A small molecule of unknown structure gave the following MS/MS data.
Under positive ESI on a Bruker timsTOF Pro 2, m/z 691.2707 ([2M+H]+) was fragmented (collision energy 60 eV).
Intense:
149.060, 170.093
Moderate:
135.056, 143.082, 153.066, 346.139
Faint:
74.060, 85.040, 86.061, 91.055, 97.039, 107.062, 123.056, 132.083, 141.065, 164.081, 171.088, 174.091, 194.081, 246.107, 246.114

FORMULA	C17H19N3O5
NAME	2-(2,3-dihydro-1,4-benzodioxin-6-yl)-N-[(3S,4S)-4-(1H-pyrazol-4-yloxy)oxolan-3-yl]acetamide
SMILES	O=C(Cc1ccc2c(c1)OCCO2)NC1COCC1Oc1cn[nH]c1
